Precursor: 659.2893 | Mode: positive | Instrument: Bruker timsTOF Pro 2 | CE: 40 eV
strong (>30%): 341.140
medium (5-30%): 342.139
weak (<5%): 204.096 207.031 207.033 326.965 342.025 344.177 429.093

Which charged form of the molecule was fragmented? [2M+Na]+
Monoisotopic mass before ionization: 318.1492
Proposed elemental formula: C16H19FN4O2
Give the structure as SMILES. O=C(NC1CC1c1ccc(F)cc1)N1CCN2C(=O)NCC2C1
Identified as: N-[(1R,2S)-2-(4-fluorophenyl)cyclopropyl]-3-oxo-octahydroimidazo[1,5-a]pyrazine-7-carboxamide
